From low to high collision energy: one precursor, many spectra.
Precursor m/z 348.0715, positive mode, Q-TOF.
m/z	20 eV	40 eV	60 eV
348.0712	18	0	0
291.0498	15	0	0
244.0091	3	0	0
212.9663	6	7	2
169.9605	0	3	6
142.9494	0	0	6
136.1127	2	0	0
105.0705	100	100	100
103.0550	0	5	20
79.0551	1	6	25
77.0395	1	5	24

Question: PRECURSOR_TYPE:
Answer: [M+H]+
Question: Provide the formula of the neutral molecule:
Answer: C16H18BrN3O
Question: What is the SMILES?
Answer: c1(CN(C)C(=O)Nc2ccc(Br)c(C)n2)ccc(C)cc1
Question: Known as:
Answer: 1-(5-bromo-6-methylpyridin-2-yl)-3-methyl-3-[(4-methylphenyl)methyl]urea
